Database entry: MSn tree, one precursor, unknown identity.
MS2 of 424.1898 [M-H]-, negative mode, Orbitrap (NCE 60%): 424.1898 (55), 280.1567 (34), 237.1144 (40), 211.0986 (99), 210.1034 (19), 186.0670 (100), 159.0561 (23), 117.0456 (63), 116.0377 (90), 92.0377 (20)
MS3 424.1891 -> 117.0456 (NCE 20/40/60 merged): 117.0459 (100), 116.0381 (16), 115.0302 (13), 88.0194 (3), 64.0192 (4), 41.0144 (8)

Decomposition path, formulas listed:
C24H22N7O- -(C17H17N5O)-> C7H5N2-
Formula	C24H23N7O
Smiles	O=C(c1ccc2nc[nH]c2c1)N1CCN(c2nc(-c3ccccn3)nc3c2CCC3)CC1
